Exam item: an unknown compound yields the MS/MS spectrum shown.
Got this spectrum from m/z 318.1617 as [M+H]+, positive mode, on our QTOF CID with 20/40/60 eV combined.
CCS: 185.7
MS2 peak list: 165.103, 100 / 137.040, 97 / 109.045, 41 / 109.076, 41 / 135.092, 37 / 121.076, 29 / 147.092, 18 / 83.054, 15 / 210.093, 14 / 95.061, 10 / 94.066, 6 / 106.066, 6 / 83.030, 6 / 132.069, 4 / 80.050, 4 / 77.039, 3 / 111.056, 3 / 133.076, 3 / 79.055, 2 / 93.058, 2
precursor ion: C17H21FN3O2+
diagnostic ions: 109.045 = fluorobenzyl
formula: C17H20FN3O2
smiles: Cc1ccc(C(=O)NC2CCOC(c3cnn(C)c3)C2)cc1F
